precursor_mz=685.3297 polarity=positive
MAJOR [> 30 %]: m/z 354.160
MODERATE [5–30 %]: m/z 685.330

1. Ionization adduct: [2M+Na]+
2. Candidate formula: C18H22FN3O2
3. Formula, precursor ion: C36H44F2N6NaO4+
4. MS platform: Bruker timsTOF Pro 2
5. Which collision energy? 20 eV
6. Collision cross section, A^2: 263.2
